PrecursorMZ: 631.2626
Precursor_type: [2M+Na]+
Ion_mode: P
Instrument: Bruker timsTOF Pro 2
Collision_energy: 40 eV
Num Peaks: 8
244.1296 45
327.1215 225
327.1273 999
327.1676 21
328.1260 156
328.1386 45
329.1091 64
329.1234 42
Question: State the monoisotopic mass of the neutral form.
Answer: 304.1358
Question: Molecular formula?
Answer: C15H20N4OS
